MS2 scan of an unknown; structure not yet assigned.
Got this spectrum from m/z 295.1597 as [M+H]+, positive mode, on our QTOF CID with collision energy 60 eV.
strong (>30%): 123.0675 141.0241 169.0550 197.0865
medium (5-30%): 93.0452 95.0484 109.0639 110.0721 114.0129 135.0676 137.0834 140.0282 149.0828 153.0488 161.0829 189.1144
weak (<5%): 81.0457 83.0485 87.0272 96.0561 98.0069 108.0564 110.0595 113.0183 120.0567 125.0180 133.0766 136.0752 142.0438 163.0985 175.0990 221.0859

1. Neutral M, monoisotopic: 294.1514
2. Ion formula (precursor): C14H23N4OS+
3. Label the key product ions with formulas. 197.0865 C8H13N4S+, 169.0550 C6H9N4S+, 149.0828 C7H9N4+, 137.0834 C6H9N4+, 123.0675 C5H7N4+
4. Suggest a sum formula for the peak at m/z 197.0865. C8H13N4S+
5. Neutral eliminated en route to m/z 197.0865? C6H10O
6. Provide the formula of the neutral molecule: C14H22N4OS
7. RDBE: 6
8. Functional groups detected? methoxy, aniline nitrogen, thioether, pyrimidine
9. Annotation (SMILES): COC1CCC(Nc2cc(N3CCSCC3)ncn2)C1
